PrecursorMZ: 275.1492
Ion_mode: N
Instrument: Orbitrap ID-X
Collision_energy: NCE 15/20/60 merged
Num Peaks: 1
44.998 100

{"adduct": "[M+HCOO]-", "candidate_formulas": "C13H23FS (+2.4 ppm), C12H22O4 (-3.5 ppm)", "formula": "C12H22O4", "precursor_ion": "C13H23O6-", "groups": "lactone, alcohol", "smiles": "CC(C)CCCC(O)C1C(=O)OCC1CO", "name": "Virginiae butanolide A", "reported_from": "Streptomyces antibioticus, Streptomyces virginiae, among others"}
